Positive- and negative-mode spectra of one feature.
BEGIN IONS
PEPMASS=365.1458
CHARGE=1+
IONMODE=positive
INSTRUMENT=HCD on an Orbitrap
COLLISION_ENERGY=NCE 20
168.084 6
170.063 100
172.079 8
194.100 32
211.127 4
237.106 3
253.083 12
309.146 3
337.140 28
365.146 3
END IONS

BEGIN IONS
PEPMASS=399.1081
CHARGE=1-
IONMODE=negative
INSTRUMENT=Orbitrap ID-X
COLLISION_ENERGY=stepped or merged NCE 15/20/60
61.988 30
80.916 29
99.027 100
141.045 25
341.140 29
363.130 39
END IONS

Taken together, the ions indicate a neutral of 364.1385 from 365.1458 as [M+H]+, 364.1387 from 399.1081 as [M+Cl]-.
What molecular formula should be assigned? C17H24N4OS2
Q: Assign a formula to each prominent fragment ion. from the [M+Cl]- precursor, 99.027 C5H7S-
Tentative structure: CCCc1nnsc1C(=O)NCCN1CCC(c2cccs2)CC1
